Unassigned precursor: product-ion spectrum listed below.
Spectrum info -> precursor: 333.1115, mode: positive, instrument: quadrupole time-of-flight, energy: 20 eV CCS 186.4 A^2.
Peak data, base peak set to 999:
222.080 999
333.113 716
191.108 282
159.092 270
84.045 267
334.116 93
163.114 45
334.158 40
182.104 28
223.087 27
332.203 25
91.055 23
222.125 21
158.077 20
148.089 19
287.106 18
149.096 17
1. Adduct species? [M+H]+
2. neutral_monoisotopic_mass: 332.1040
3. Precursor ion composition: C16H18ClN4O2+
4. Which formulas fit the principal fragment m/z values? 222.080 C11H13ClN3+, 159.092 C10H11N2+, 84.045 C4H6NO+
5. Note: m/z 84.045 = C4H6NO+
6. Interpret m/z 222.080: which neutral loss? C5H5NO2
7. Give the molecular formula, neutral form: C16H17ClN4O2
8. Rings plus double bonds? 10
9. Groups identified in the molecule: amide; lactam; aniline nitrogen; nitrile; benzene ring; piperazine; aryl chloride
10. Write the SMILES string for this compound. N#Cc1ccc(N2CCN(C(=O)C3CCC(=O)N3)CC2)c(Cl)c1
